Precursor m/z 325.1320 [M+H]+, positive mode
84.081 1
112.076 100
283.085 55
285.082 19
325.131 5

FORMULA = C16H21ClN2O3
NEUTRAL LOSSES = C3H6 (propene) to 283.085
GROUPS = amide, lactam, benzene ring, aryl chloride
SMILES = CC(C)Oc1c(Cl)cccc1NC(=O)C1CCCC(=O)N1C
NAME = N-[3-chloro-2-(propan-2-yloxy)phenyl]-1-methyl-6-oxopiperidine-2-carboxamide
INSTRUMENT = Bruker timsTOF Pro 2
COLLISION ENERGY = 20 eV
CCS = 179.6
